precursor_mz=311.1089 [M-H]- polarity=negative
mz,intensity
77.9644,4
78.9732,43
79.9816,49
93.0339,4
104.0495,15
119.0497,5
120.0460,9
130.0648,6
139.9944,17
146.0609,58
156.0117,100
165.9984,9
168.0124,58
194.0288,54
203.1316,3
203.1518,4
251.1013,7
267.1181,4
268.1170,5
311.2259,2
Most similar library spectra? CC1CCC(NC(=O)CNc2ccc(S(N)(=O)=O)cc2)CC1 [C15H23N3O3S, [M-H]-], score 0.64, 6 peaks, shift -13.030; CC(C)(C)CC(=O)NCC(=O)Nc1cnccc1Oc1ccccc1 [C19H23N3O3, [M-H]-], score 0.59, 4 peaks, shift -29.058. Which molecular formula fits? C14H20N2O4S. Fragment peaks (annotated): 194.0288 C9H8NO2S-, 168.0124 C7H6NO2S-, 156.0117 C6H6NO2S-, 146.0609 C9H8NO-, 79.9816 H2NO2S-. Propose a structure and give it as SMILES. NS(=O)(=O)c1ccc(N2CCCCCCC2)c(C(=O)O)c1. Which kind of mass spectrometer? Bruker timsTOF Pro 2. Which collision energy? 40 eV. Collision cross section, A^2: 178.9.
